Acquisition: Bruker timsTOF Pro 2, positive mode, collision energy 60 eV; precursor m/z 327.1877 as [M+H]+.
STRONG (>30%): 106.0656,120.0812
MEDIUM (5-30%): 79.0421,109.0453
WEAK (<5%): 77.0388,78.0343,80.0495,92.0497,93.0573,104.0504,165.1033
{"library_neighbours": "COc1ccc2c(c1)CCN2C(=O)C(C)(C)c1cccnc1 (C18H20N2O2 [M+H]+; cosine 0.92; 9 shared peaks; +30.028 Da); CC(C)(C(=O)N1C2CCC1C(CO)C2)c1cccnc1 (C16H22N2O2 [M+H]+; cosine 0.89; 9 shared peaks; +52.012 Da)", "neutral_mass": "326.1794", "formula": "C20H23FN2O", "diagnostic_ions": "109.0453 = fluorobenzyl", "groups": "amide; benzene ring; pyridine; aryl fluoride", "smiles": "CC(C)(C(=O)NCC1(Cc2ccc(F)cc2)CC1)c1cccnc1"}
